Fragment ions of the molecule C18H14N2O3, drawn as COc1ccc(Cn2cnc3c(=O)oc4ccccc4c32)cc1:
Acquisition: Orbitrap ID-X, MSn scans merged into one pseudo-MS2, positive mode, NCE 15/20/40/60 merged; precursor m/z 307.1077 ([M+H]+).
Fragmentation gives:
strong (>30%): 121.0646 [C8H9O+] 78.0463 [C6H6+]
medium (5-30%): 95.0490 [C6H7O+] 91.0541 [C7H7+] 77.0385 [C6H5+] 65.0385 [C5H5+] 52.0307 51.0229
weak (<5%): 106.0412 [C7H6O+] 105.0446
